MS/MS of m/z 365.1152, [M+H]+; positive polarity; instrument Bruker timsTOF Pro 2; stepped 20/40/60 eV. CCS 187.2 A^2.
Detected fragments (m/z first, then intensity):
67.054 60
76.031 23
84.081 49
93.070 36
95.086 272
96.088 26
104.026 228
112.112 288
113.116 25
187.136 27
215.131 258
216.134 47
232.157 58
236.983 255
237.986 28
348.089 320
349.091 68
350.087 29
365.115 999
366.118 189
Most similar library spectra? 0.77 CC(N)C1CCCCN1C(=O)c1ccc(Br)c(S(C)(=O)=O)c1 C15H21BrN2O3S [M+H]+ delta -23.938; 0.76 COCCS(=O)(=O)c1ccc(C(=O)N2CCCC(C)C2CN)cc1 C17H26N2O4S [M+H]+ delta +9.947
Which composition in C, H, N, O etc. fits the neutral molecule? C15H19F3N2O3S
Exercise: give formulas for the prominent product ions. 348.089 C15H17F3NO3S+; 112.112 C7H14N+; 95.086 C7H11+
Total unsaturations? 6
Best-matching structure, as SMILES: C1(C(C)N)CCCCN1C(=O)c1ccc(S(=O)(=O)C(F)(F)F)cc1
